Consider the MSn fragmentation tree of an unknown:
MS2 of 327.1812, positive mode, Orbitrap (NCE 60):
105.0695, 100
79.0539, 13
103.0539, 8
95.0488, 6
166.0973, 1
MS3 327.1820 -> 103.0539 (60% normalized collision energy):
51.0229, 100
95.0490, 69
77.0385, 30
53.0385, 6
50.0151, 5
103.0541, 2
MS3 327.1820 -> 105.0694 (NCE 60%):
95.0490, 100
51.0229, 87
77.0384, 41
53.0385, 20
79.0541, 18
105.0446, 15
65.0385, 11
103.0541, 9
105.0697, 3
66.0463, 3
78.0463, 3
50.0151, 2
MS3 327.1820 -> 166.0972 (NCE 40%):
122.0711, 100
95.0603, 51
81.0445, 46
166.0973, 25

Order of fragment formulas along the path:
C18H23N4O2+ -(C10H16N4O2)-> C8H7+
C18H23N4O2+ -(C10H14N4O2)-> C8H9+
C18H23N4O2+ -(C10H11NO)-> C8H12N3O+
Question: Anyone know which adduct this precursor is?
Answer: [M+H]+
Question: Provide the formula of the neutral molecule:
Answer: C18H22N4O2
Question: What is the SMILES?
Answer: Cc1ccccc1CN(C)C(=O)c1ccnc(N2CCOCC2)n1
